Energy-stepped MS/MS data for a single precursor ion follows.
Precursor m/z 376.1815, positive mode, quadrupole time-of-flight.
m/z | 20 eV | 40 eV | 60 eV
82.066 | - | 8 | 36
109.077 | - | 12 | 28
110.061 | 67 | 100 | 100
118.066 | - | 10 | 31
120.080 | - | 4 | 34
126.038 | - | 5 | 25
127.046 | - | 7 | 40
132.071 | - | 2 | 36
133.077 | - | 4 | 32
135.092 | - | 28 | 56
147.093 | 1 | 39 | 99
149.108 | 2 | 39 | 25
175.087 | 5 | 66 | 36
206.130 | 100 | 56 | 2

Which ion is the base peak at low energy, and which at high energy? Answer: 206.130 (C11H16N3O+) and 110.061 (C6H8NO+), respectively.
Q: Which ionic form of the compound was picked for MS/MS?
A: [M+H]+
Q: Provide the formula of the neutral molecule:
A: C18H25N5O2S
Q: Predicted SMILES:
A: c1(C)nc(C)sc1CC(=O)NCC1CC(=O)N(C)C1c1cnn(C)c1C
